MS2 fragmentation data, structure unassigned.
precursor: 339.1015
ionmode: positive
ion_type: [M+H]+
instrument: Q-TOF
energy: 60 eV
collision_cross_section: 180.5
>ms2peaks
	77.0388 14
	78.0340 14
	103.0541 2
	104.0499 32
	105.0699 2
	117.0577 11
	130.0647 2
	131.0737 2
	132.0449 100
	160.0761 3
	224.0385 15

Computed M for [M+H]+: 339.1015 - 1.0073 = 338.0942
Within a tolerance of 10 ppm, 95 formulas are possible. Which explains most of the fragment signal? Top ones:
C13H12F2N6O3 +1.0 ppm, 100%
C11H14F4N6S +1.6 ppm, 100%
C15H18N2O5S +1.7 ppm, 100%
C18H15ClN4O +2.3 ppm, 100%
Both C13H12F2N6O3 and C15H18N2O5S rationalize the MS/MS pattern to the same extent, and the correct formula is C15H18N2O5S (+1.7 ppm, RDBE 8).
MS2 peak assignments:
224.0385 C10H10NO3S+, loss of C5H9NO2
132.0449 C8H6NO+, loss of C7H13NO4S
117.0577 C8H7N+, loss of C7H12NO5S
104.0499 C7H6N+, loss of C8H13NO5S
78.0340 C5H4N+, loss of C10H15NO5S
77.0388 C6H5+, loss of C9H14N2O5S; phenyl
The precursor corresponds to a C15H18N2O5S species with structure O=C(O)C1CCCN1C(=O)c1ccc(N2CCCS2(=O)=O)cc1.
